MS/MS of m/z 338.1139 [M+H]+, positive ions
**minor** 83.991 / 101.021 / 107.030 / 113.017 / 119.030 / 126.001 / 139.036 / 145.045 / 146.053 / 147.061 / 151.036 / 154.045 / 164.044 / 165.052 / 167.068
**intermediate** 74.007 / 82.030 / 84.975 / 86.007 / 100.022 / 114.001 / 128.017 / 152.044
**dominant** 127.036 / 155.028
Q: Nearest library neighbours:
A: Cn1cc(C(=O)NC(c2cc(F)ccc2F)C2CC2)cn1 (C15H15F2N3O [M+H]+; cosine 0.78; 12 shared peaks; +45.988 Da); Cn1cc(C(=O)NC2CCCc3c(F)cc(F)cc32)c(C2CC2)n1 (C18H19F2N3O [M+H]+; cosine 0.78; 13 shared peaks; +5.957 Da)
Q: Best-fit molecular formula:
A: C16H17F2N3OS
Q: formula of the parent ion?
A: C16H18F2N3OS+
Q: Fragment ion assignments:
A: 155.028 C6H7N2OS+; 152.044 C9H6F2+; 128.017 C5H6NOS+; 127.036 C7H5F2+; 82.030 C4H4NO+
Q: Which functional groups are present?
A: amide, benzene ring, aryl fluoride
Q: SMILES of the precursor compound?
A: CNc1snc(C)c1C(=O)NC1CC(c2ccc(F)cc2F)C1
Q: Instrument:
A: Bruker timsTOF Pro 2
Q: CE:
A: 60 eV
Q: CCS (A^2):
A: 184.8
